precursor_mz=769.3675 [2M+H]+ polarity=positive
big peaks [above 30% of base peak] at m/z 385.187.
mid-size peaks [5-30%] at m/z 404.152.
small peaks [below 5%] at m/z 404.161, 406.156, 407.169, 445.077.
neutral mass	384.1798
formula	C20H24N4O4
fragments	385.187 C20H25N4O4+
instrument	Bruker timsTOF Pro 2
collision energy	20 eV
ccs	277.4
